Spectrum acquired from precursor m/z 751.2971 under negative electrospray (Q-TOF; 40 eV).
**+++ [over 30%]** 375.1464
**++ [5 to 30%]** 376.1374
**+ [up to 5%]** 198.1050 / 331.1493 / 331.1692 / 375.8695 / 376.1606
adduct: [2M-H]-
formula: C21H20N4O3
smiles: N1(C(=O)c2ccc(C(=O)O)cc2)CCC(c2nc(-c3ccccc3)n[nH]2)CC1
